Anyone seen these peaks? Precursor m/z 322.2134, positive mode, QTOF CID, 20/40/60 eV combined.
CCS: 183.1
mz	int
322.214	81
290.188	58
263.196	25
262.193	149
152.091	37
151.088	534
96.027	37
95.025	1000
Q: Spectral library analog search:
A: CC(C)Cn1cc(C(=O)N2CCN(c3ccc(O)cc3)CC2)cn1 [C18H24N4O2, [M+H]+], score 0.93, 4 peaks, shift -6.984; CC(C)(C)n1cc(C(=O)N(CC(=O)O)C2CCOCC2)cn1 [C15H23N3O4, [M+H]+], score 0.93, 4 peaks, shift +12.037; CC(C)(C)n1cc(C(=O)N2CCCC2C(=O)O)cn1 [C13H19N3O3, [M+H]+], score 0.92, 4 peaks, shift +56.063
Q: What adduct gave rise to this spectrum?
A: [M+H]+
Q: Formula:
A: C17H27N3O3
Q: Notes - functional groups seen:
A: ester; amide; methoxy; pyrazole
Q: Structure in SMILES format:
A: COC(=O)C1(NC(=O)c2cnn(C(C)(C)C)c2)CCC(C)CC1
